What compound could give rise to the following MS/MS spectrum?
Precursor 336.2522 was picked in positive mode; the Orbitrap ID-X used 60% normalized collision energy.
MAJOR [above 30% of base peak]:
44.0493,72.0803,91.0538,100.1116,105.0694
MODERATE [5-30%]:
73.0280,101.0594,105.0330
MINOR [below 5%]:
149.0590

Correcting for [M+H]+, the parent compound comes out at 336.2522 - 1.0073 = 335.2449 Da.
How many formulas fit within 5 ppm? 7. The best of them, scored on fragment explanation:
C14H34N5O2P -0.3 ppm, 73%
C20H33NO3 -3.3 ppm, 100%
C16H29N7O +4.7 ppm, 95%
For C20H33NO3, m/z 73.0280 corresponds to C3H5O2+; C16H29N7O offers no such fragment.
We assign C20H33NO3, which fits the MS/MS peaks best (-3.3 ppm; RDBE = 5).
Taking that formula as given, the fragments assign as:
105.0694 C8H9+, loss of C12H25NO3
101.0594 C5H9O2+, loss of C15H25NO
100.1116 C6H14N+, loss of C14H20O3
91.0538 C7H7+, loss of C13H27NO3
73.0280 C3H5O2+, loss of C17H29NO
72.0803 C4H10N+, loss of C16H24O3
44.0493 C2H6N+, loss of C18H28O3
Cleaved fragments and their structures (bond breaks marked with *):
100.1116 *CCN(CC)CC
72.0803 *N(CC)CC
Matched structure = Oxeladin, C20H33NO3, CCN(CC)CCOCCOC(=O)C(CC)(CC)c1ccccc1
Compound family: Phenylpropanes
